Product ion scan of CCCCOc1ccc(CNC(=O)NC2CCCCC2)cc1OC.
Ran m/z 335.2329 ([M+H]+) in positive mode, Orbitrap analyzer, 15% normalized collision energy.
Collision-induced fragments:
S 30-100% at m/z 193.1221 [C12H17O2+]; 155.1177 [C8H15N2O+]; 335.2316 [C19H31N2O3+].
M 5-30% at m/z 137.0596 [C8H9O2+]; 98.0962 [C6H12N+]; 125.0595 [C7H9O2+].
W 0-5% at m/z 275.0679; 181.1223 [C11H17O2+]; 100.1118 [C6H14N+]; 210.1487 [C12H20NO2+]; 136.0756 [C8H10NO+].
